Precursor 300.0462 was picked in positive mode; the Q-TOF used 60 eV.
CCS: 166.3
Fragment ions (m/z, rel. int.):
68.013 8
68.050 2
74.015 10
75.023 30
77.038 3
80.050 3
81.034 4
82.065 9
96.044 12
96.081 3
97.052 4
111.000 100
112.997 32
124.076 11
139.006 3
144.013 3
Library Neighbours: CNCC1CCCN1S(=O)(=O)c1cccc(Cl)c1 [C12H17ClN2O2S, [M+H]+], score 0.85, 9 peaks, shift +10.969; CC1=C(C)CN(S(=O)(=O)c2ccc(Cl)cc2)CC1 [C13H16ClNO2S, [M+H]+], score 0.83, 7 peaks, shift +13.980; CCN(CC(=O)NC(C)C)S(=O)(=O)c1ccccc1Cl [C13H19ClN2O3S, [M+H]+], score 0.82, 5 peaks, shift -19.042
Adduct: [M+H]+
Candidate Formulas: C12H6FN7S (-0.1 ppm), C13H14ClNO3S (+2.1 ppm), C11H5N7O4 (-4.6 ppm), C7H14Cl2F3N3O2 (-8.7 ppm); 57 CHNOPSFCl formulas within 10 ppm
Formula: C13H14ClNO3S
Precursor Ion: C13H15ClNO3S+
Fragments: 124.076 C7H10NO+, 111.000 C6H4Cl+, 96.044 C5H6NO+, 75.023 C6H3+, 74.015 C6H2+
Rdbe: 7
Smiles: C#CCCC(=O)NCCS(=O)(=O)c1ccc(Cl)cc1
